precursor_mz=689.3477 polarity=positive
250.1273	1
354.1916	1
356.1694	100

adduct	[2M+Na]+
neutral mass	333.1801
formula	C16H23N5O3
fragments	356.1694 C16H23N5NaO3+
smiles	Cc1noc(C2C(C)OCCN2C(=O)c2cnn(C(C)C)c2C)n1
instrument	Bruker timsTOF Pro 2
collision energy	stepped 20/40/60 eV
ccs	258.4
